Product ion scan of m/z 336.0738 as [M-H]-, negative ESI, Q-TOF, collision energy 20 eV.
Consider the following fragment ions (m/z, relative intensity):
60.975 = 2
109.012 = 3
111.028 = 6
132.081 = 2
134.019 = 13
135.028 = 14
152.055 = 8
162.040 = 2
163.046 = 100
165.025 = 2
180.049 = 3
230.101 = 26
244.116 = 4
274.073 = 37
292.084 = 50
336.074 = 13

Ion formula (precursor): C16H18NO3S2-. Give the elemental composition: C16H19NO3S2. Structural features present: carboxylic acid; tertiary amine; benzene ring; thiophene. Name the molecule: 4-({[(4-methanesulfinylphenyl)methyl](methyl)amino}methyl)-5-methylthiophene-2-carboxylic acid. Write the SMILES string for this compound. c1(CN(C)Cc2ccc(S(C)=O)cc2)cc(C(=O)O)sc1C.
